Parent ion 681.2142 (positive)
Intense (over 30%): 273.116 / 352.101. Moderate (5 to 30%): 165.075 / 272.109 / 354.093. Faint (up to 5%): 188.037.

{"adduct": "[2M+Na]+", "formula": "C15H23NO3S2", "fragments": "352.101 C15H23NNaO3S2+; 272.109 C14H19NNaOS+", "name": "N-({4H,5H,6H,7H,8H-cyclohepta[b]thiophen-2-yl}methyl)-2-methanesulfonyl-2-methylpropanamide", "smiles": "CC(C)(C(=O)NCc1cc2c(s1)CCCCC2)S(C)(=O)=O", "instrument": "Bruker timsTOF Pro 2", "collision_energy": "60 eV", "ccs": "258.1"}
